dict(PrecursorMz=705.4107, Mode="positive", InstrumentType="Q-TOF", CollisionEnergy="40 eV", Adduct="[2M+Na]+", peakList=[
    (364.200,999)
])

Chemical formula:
C20H27N3O2
Ring/double-bond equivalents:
9
